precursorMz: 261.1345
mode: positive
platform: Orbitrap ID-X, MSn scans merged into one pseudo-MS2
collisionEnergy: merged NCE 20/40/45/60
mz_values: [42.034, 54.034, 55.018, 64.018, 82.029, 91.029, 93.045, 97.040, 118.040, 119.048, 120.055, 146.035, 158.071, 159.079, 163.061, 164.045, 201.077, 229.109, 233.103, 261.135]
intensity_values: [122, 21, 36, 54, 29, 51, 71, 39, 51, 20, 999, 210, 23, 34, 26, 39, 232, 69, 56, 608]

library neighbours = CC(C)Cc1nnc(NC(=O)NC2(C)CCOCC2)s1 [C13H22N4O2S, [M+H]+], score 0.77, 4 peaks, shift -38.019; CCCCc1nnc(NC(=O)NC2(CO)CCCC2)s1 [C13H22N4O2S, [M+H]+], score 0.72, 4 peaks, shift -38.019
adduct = [M+H]+
formula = C13H16N4O2
fragments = 201.077 C10H9N4O+, 146.035 C7H4N3O+, 120.055 C6H6N3+
smiles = c1ccc2ncc(C(=O)NCC3(OC)CCC3)n2n1
